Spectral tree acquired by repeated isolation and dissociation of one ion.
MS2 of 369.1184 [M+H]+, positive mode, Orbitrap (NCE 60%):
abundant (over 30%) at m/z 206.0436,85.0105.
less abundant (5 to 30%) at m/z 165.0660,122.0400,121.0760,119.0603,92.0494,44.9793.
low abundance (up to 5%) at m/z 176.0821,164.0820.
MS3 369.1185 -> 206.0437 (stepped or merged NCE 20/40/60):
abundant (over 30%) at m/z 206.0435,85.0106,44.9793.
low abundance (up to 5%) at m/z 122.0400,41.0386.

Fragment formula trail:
C19H18FN4OS+ -(C8H9N3O)-> C11H9FNS+
{"formula": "C19H17FN4OS", "smiles": "O=C(NCCc1csc(-c2ccc(F)cc2)n1)c1cc2c(nn1)CCC2"}
